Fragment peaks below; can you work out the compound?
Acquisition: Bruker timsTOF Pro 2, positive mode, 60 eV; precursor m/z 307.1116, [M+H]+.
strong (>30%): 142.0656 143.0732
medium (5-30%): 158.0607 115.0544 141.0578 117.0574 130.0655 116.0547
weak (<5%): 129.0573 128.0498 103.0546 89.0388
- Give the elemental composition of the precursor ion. C15H19N2O3S+
- Composition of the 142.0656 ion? C10H8N+
- Which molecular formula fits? C15H18N2O3S
- SMILES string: O=S(=O)(NCC(O)C1CC1)c1c(C)ccc2ncccc12
- What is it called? N-(2-cyclopropyl-2-hydroxyethyl)-6-methylquinoline-5-sulfonamide
